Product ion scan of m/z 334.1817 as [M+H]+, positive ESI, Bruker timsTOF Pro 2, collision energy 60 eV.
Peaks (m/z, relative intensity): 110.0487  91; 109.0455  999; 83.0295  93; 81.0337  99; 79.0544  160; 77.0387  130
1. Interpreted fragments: 109.0455 C7H6F+, 81.0337 C5H5O+, 79.0544 C6H7+, 77.0387 C6H5+
2. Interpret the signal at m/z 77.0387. C6H5+
3. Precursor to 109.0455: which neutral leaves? C12H19NO3
4. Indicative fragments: 109.0455 = fluorobenzyl; 77.0387 = phenyl
5. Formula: C19H24FNO3
6. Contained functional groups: amide, benzene ring, aryl fluoride
7. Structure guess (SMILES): O=C(C1CC2CCC1O2)N(Cc1cccc(F)c1)CC1CCCO1
